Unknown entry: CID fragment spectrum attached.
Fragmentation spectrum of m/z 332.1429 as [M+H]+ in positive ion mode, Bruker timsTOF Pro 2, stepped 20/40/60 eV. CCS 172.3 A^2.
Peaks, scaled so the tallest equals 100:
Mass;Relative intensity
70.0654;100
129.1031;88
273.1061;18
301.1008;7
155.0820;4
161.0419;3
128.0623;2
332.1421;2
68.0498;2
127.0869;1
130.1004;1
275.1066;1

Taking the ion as [M+H]+, the neutral mass is 332.1429 - 1.0073 = 331.1356 Da.
Mass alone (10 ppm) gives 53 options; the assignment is C17H21N3O2S, error +0.5 ppm, RDBE 9.
Taking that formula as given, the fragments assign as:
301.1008 C16H17N2O2S+, loss of methylamine (CH5N)
273.1061 C15H17N2OS+, loss of C2H5NO
155.0820 C7H11N2O2+, loss of C10H11NS
129.1031 C6H13N2O+, loss of C11H9NOS
70.0654 C4H8N+, loss of C13H14N2O2S; pyrrolinium (proline/pyrrolidine immonium)
Product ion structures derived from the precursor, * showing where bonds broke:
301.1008 *C(=O)C1CCCN1C(=O)NCCc1csc2ccccc12
273.1061 *C1CCCN1C(=O)NCCc1csc2ccccc12
155.0820 *C(=O)N1CCCC1C(=O)NC
129.1031 *N1CCCC1C(=O)NC
Here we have N1-[2-(1-benzothiophen-3-yl)ethyl]-N2-methylpyrrolidine-1,2-dicarboxamide, C17H21N3O2S, whose SMILES is CNC(=O)C1CCCN1C(=O)NCCc1csc2ccccc12.
